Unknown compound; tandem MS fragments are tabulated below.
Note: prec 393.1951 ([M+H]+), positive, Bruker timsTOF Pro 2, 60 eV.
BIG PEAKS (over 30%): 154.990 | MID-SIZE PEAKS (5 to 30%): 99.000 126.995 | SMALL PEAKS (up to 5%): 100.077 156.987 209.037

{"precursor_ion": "C21H30ClN2O3+", "fragments": "154.990 C7H4ClO2+; 126.995 C6H4ClO+; 99.000 C5H4Cl+", "formula": "C21H29ClN2O3", "name": "4-{[(3R)-1-(2-chloro-4-cyclobutoxybenzoyl)piperidin-3-yl]methyl}morpholine", "smiles": "O=C(c1ccc(OC2CCC2)cc1Cl)N1CCCC(CN2CCOCC2)C1"}
